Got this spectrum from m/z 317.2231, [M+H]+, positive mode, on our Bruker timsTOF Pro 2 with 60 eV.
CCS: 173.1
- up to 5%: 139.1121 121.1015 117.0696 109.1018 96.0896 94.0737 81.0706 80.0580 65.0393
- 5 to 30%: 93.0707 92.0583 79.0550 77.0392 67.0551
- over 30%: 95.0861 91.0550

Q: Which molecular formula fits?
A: C19H28N2O2
Q: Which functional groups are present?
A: urea, benzene ring
Q: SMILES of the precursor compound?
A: O=C(NCCCc1ccccc1)NC1CCCC12CCOCC2
